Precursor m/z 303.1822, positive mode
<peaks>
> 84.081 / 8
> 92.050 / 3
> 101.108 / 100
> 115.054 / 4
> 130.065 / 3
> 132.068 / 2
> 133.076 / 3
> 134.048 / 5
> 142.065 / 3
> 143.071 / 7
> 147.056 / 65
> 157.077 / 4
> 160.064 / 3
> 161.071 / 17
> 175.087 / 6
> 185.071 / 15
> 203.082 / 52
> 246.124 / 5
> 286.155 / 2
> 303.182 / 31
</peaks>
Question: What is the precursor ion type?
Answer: [M+H]+
Question: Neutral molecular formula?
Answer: C16H22N4O2
Question: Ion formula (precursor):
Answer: C16H23N4O2+
Question: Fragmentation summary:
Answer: 203.082 C11H11N2O2+; 185.071 C11H9N2O+; 161.071 C9H9N2O+; 147.056 C8H7N2O+; 101.108 C5H13N2+
Question: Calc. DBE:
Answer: 8
Question: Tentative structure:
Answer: CC1CNCCN1C(=O)CCCc1ccc2[nH]c(=O)[nH]c2c1
Question: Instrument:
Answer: Bruker timsTOF Pro 2
Question: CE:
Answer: stepped 20/40/60 eV
Question: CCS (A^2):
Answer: 174.4
